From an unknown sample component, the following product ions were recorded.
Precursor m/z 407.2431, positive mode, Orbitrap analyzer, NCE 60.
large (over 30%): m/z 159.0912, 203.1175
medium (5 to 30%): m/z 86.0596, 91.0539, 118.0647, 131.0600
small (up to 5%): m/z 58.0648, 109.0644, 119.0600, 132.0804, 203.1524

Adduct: [M+H]+
Fragments: 203.1175 C12H15N2O+, 159.0912 C10H11N2+, 86.0596 C4H8NO+
Formula: C24H30N4O2
Rdbe: 12
Groups: benzene ring; morpholine
Smiles: Cc1ccc(N=C(C(=Nc2ccc(C)cc2)N2CCOCC2)N2CCOCC2)cc1
Name: 4-methyl-N-{2-[(4-methylphenyl)imino]-1,2-dimorpholin-4-ylethylidene}aniline
